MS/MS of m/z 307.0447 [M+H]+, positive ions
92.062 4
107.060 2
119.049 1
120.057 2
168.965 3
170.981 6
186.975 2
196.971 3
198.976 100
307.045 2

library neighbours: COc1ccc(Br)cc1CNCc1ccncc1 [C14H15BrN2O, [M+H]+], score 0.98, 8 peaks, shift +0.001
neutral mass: 306.0368
formula: C14H15BrN2O
smiles: c1c(Br)ccc(OC)c1CNCc1ccccn1
instrument: Orbitrap ID-X
collision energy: NCE 30%
